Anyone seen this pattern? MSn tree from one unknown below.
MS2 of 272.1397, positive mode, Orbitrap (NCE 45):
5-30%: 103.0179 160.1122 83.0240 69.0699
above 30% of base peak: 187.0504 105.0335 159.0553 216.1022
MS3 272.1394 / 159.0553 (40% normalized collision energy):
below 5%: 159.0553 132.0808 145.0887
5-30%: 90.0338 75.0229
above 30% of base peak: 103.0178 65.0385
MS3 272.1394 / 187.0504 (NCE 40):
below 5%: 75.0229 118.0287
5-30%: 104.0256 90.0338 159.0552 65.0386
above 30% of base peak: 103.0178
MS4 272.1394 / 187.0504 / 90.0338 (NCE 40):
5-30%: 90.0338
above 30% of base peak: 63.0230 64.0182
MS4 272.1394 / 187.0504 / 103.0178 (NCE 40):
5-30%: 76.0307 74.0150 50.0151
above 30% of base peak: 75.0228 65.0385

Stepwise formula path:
C15H18N3O2+, minus C6H11NO gives C9H7N2O+
C15H18N3O2+, minus C5H11N gives C10H7N2O2+, minus C4H3NO2 gives C6H4N+
C15H18N3O2+, minus C5H11N gives C10H7N2O2+, minus C3H4N2O gives C7H3O+
Adduct: [M+H]+
Formula: C15H17N3O2
Smiles: Cc1noc(-c2ccc(C(=O)N3CCCCC3)cc2)n1
